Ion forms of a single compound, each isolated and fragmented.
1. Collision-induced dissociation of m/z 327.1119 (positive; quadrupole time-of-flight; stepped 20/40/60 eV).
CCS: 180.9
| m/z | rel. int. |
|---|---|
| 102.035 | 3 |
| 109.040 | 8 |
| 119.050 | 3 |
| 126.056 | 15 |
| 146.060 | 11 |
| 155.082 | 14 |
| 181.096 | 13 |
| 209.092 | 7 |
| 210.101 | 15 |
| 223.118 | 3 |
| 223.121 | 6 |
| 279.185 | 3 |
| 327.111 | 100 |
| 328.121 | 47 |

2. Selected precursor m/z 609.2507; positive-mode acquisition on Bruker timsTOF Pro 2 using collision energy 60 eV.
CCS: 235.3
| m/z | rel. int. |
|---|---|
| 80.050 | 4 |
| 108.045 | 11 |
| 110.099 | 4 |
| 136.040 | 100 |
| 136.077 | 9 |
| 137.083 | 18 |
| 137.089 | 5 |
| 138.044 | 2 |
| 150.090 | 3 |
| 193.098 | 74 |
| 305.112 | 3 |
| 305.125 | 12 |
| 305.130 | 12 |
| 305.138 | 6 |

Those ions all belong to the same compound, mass 304.1227 from 327.1119 as [M+Na]+, 304.1217 from 609.2507 as [2M+H]+.
Question: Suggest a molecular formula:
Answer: C16H17FN2O3
Question: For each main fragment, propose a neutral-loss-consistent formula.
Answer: from the [2M+H]+ precursor, 150.090 C9H12NO+; 136.040 C7H6NO2+; 108.045 C6H6NO+; 80.050 C5H6N+
Question: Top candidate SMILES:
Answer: c1c(C(=O)NCC(C)Oc2ccccc2F)ccn(C)c1=O
